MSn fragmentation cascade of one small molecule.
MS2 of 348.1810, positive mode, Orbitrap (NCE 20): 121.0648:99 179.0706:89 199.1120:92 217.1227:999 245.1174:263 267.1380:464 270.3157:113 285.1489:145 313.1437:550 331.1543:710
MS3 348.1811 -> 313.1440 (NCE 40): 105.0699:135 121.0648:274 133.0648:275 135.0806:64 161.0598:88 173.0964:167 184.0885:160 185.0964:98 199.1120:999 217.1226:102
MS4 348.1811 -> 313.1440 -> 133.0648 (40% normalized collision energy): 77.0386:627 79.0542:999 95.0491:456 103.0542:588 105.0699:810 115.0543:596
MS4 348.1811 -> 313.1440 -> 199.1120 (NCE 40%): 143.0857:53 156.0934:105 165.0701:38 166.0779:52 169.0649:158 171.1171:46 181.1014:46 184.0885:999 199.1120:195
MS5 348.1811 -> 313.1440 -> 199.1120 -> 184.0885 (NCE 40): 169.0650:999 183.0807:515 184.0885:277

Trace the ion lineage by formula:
C19H26NO5+ -(H5NO)-> C19H21O4+ -(C10H12O3)-> C9H9O+
C19H26NO5+ -(H5NO)-> C19H21O4+ -(C5H6O3)-> C14H15O+ -(CH3)-> C13H12O+
adduct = [M+NH4]+
formula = C19H22O5
np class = Terpenoids > Diterpenoids > Colensane and Clerodane diterpenoids
name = 5'-(furan-3-yl)-4a-hydroxy-4,7-dimethylspiro[5,6,7,8a-tetrahydro-1H-naphthalene-8,3'-oxolane]-2,2'-dione
smiles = CC1=CC(=O)CC2C1(O)CCC(C)C21CC(c2ccoc2)OC1=O
